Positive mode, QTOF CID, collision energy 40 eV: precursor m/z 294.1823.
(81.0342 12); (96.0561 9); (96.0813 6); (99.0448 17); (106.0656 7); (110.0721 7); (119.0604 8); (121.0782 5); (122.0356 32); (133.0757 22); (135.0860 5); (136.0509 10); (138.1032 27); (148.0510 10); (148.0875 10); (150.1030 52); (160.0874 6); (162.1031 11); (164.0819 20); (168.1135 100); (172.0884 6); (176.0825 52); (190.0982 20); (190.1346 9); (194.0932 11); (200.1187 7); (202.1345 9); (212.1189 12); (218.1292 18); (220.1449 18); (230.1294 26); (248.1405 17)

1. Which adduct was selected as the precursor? [M+H]+
2. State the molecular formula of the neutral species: C15H23N3O3
3. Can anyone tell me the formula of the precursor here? C15H24N3O3+
4. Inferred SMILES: C1COCCC1c1cc(NC(=O)C2CC(OCC)C2)n[nH]1
